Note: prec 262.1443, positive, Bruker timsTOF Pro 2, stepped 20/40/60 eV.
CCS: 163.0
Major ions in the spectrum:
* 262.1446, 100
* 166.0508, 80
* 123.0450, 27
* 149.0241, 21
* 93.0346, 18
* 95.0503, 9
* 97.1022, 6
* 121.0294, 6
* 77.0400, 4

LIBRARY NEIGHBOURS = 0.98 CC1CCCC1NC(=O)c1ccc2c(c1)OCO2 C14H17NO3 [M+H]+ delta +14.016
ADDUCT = [M+H]+
FORMULA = C15H19NO3
FRAGMENTS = 166.0508 C8H8NO3+, 149.0241 C8H5O3+, 123.0450 C7H7O2+
SMILES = CC1(C)CCCC1NC(=O)c1ccc2c(c1)OCO2
